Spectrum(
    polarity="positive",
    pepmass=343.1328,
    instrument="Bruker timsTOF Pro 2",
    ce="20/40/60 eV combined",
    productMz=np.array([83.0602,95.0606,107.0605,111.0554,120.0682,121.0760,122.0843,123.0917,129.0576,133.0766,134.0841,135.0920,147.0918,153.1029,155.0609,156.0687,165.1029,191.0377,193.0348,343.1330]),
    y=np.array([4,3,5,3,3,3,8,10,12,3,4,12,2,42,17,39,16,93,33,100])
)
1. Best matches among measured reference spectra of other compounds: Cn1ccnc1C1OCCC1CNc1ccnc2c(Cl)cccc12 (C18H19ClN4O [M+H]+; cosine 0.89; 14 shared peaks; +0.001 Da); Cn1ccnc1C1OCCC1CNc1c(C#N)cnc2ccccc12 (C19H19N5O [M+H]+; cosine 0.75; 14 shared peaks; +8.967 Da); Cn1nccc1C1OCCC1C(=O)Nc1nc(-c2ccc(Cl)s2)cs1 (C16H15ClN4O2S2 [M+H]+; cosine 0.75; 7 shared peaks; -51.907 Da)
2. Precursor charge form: [M+H]+
3. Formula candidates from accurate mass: C15H28ClFOS2 (+0.3 ppm), C16H18N6OS (-2.2 ppm), C18H19ClN4O (+2.3 ppm), C20H19FO4 (-3.5 ppm), C12H20F2N2O7 (+4.9 ppm); 72 CHNOPSFCl formulas within 10 ppm
4. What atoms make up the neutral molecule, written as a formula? C18H19ClN4O
5. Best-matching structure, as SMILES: Cn1ccnc1C1OCCC1CNc1ccnc2ccc(Cl)cc12
